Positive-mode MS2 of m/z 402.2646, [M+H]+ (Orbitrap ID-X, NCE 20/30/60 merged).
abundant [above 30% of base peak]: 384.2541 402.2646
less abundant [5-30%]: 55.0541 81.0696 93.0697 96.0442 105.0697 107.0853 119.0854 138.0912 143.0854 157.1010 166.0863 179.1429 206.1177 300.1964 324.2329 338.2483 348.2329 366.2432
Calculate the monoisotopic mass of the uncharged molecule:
401.2566
Determine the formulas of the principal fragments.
384.2541 C24H34NO3+; 366.2432 C24H32NO2+; 300.1964 C19H26NO2+; 206.1177 C12H16NO2+; 96.0442 C5H6NO+
The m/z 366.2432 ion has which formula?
C24H32NO2+
Provide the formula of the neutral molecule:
C24H35NO4
Double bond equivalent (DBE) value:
8
NPClassifier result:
Alkaloids > Pseudoalkaloids
Proposed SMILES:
CC1C(C)=CC2C=C(C)CCC(O)C(O)C=CC(=O)C23C(=O)NC(CC(C)C)C13
Name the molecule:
Aspochalasin D
